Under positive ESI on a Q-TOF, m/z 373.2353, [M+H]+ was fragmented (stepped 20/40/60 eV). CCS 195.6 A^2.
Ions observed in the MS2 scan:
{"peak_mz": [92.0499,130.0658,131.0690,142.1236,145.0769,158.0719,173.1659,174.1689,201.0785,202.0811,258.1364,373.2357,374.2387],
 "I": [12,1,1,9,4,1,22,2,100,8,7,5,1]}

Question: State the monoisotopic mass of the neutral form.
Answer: 372.2274
Question: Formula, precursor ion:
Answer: C19H29N6O2+
Question: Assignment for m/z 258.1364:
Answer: C13H16N5O+
Question: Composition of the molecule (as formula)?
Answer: C19H28N6O2
Question: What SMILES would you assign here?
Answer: Cc1ccnc(-n2nccc2NC(=O)N(C)CCN2CC(C)OC(C)C2)c1
